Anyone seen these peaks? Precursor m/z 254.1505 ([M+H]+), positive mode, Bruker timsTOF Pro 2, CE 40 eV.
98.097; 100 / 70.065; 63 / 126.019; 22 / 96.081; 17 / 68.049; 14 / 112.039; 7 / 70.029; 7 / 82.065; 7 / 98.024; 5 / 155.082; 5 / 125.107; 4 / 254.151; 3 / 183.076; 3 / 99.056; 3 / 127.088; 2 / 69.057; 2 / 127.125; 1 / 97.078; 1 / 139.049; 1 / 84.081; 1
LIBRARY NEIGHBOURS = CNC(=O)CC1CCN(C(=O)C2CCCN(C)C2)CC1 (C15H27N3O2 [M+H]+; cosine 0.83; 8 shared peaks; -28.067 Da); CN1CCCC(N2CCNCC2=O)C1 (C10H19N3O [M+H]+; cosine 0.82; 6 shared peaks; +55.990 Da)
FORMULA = C12H19N3O3
FRAGMENTS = 126.019 C5H4NO3+; 98.097 C6H12N+; 70.065 C4H8N+
RDBE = 5
SMILES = CCN1CCC(N(C)C(=O)c2cc(OC)no2)C1
